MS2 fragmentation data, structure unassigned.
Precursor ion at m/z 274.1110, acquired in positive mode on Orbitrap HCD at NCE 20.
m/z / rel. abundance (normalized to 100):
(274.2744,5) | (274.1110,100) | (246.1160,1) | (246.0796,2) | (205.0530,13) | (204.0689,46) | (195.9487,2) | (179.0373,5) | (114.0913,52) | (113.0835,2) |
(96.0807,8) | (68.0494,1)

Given [M+H]+, one obtains M = 274.1110 - 1.0073 = 273.1037 Da.
Formula: C12H19NO4S, +0.9 ppm, RDBE 4 (one of 12 candidates at 5 ppm).
Key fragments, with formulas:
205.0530 C8H13O4S+, loss of C4H7N
204.0689 C8H14NO3S+, loss of C4H6O
114.0913 C6H12NO+, loss of C6H8O3S
96.0807 C6H10N+, loss of C6H10O4S
Substructure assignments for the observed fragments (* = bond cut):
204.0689 *CCN(*)C(=O)C1CCCCS1(=O)=O
114.0913 *N1CCOCC12CC2
All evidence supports C12H19NO4S with the connectivity O=S1(=O)CCCCC1C(=O)N1CCOCC12CC2.
